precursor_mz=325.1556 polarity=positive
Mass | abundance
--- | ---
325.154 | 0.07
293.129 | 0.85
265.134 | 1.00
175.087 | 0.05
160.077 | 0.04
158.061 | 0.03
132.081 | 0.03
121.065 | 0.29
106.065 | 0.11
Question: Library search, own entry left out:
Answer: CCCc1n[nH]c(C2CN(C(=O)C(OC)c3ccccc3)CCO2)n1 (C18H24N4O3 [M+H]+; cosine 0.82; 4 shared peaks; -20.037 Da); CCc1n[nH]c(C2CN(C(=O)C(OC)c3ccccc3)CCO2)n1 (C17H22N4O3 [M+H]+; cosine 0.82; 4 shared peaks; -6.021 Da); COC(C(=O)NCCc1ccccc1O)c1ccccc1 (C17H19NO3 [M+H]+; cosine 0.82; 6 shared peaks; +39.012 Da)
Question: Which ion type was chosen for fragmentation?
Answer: [M+H]+
Question: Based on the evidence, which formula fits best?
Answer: C19H20N2O3
Question: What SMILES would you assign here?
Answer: COC(C(=O)NC1CCN(c2ccccc2)C1=O)c1ccccc1
Question: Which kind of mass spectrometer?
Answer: Bruker timsTOF Pro 2
Question: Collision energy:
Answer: 20 eV
Question: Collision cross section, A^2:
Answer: 181.2
